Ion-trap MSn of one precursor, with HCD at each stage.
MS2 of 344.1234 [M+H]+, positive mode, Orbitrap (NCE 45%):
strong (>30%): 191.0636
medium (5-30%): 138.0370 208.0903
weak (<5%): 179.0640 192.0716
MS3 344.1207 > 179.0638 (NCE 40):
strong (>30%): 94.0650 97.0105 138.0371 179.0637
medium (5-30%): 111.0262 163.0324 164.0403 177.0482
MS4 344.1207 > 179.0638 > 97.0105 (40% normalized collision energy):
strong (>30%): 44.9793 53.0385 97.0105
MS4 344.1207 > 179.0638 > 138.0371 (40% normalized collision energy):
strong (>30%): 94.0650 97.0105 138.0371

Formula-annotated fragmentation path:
C18H19FN3OS+ -(C9H8FNO)-> C9H11N2S+ -(C2H3N)-> C7H8NS+
What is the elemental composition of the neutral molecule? C18H18FN3OS. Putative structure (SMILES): Cn1cc(-c2cccs2)nc1CCNC(=O)Cc1ccc(F)cc1.
